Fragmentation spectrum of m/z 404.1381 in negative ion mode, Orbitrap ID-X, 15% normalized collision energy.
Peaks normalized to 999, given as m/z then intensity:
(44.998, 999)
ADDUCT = [M+HCOO]-
NEUTRAL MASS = 359.1401
FORMULA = C19H22ClN3O2
RDBE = 10
SMILES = O=C(CC1CCCC1)NCCn1nc(-c2ccc(Cl)cc2)ccc1=O
